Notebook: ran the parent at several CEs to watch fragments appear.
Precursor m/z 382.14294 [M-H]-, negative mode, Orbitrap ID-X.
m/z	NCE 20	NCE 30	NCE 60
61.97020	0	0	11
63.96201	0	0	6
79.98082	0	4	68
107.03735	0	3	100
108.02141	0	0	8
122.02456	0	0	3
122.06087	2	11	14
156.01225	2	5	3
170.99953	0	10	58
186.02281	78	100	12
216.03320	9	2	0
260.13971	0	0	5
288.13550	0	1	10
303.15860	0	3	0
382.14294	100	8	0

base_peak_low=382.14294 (C17H24N3O5S-); base_peak_high=107.03735 (C6H5NO-)
{"fragments": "186.02281 C7H8NO3S-; 170.99953 C6H5NO3S-; 122.06087 C7H8NO-; 107.03735 C6H5NO-; 79.98082 H2NO2S-; 61.97020 NOS-", "formula": "C17H25N3O5S", "class": "Benzenoids > Benzene and substituted derivatives > Benzenesulfonamides", "name": "Veralipride", "smiles": "C=CCN1CCCC1CNC(=O)c1cc(S(N)(=O)=O)cc(OC)c1OC"}
